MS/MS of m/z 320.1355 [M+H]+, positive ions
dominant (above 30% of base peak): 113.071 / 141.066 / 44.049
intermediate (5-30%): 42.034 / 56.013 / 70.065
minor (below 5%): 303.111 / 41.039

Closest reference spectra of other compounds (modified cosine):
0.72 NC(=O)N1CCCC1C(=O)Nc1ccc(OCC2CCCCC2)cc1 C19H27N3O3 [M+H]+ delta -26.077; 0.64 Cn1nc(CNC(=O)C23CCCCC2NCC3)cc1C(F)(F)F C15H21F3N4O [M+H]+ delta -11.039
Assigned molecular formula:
C14H17N5O4
Output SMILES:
NC(=O)NC(=O)c1cccc(NC(=O)CN2CCCNC2=O)c1
MS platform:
Orbitrap ID-X, MSn scans merged into one pseudo-MS2
Collision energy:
stepped or merged NCE 15/20/40/60
